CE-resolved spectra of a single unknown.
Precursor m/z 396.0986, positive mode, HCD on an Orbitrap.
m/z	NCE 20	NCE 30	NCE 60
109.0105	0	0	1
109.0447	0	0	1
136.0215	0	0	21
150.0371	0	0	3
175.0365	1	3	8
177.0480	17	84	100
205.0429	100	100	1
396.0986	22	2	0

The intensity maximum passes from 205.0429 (C10H9N2OS+) at low energy to 177.0480 (C9H9N2S+) at high energy.
ADDUCT	[M+H]+
FRAGMENTS	205.0429 C10H9N2OS+, 177.0480 C9H9N2S+, 136.0215 C7H6NS+
FORMULA	C18H16F3N3O2S
SMILES	CN(CC(=O)NCc1ccc(OC(F)(F)F)cc1)c1nc2ccccc2s1
